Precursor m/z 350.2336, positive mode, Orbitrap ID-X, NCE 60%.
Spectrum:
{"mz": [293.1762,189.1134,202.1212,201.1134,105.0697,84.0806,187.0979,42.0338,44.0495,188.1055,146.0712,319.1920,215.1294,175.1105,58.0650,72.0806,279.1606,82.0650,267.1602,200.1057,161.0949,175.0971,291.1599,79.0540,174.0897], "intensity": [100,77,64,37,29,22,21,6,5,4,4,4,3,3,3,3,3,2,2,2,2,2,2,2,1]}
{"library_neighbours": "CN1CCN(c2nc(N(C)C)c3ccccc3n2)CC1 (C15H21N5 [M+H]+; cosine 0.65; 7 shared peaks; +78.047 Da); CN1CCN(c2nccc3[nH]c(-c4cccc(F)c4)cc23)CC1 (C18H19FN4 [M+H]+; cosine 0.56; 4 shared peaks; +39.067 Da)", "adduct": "[M+H]+", "candidate_formulas": "C17H32FNO5 (-0.4 ppm), C21H27N5 (-0.9 ppm), C18H28FN5O (-4.2 ppm); 8 CHNOPSFCl formulas within 5 ppm", "formula": "C21H27N5", "smiles": "c1nc(N2CCN(C)CC2)c2c(C)c(C)n(CCc3ccccc3)c2n1", "name": "5,6-dimethyl-4-(4-methyl-1-piperazinyl)-7-(2-phenylethyl)-7H-pyrrolo[2,3-d]pyrimidine"}
